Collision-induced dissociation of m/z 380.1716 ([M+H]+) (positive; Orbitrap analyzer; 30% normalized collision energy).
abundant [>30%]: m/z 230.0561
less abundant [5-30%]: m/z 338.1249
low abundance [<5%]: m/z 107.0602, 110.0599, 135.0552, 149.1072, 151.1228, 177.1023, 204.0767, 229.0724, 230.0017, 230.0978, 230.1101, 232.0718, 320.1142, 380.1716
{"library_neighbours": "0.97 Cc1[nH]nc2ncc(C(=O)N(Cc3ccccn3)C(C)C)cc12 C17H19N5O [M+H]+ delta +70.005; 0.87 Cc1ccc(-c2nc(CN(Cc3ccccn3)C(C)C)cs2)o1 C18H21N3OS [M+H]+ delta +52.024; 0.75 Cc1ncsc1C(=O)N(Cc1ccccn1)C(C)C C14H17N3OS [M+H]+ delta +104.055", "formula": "C20H21N5O3", "fragments": "338.1249 C17H16N5O3+; 320.1142 C17H14N5O2+; 230.0561 C11H8N3O3+", "smiles": "CC(C)N(Cc1ccccn1)C(=O)c1cnc2c(c1)c(=O)[nH]c(=O)n2C1CC1"}
